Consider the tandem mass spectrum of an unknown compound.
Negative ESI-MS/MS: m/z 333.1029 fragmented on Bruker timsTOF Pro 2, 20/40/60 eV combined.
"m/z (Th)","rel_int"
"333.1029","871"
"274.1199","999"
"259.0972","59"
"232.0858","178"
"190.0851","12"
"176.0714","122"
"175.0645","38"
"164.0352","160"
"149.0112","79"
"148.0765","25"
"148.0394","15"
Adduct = [M-H]-
Formula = C15H18N4O3S
Smiles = N(C(=O)N1CCCC1c1ccc(OC)c(OC)c1)c1nncs1
